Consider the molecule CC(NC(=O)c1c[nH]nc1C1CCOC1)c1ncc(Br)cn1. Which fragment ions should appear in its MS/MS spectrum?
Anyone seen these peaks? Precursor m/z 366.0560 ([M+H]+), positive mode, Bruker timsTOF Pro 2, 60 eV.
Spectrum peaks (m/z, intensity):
81.0451:24
92.0496:91
109.0401:31
109.0763:21
119.0608:100
137.0716:19
184.9715:35
Collision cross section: 174.8
